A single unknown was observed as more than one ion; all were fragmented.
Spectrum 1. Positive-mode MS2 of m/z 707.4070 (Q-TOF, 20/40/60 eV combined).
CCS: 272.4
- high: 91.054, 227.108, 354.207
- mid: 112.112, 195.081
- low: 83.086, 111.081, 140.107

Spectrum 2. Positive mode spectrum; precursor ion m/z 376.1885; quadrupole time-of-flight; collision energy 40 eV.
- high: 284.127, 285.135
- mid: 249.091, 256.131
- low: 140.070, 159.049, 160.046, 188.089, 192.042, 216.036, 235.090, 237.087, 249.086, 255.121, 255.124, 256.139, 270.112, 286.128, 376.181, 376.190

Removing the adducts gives 353.1999 from 707.4070 as [2M+H]+, 353.1993 from 376.1885 as [M+Na]+.
Question: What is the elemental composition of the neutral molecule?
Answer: C22H27NO3
Question: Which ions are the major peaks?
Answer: from the [M+Na]+ precursor, 285.135 C17H19NO3+; 270.112 C16H16NO3+; 255.124 C16H17NO2+; 249.086 C15H14NaO2+; 237.087 C14H14NaO2+
Question: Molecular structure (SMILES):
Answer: C1CCCC(C(=O)NCc2ccc(OCc3ccccc3)c(OC)c2)C1
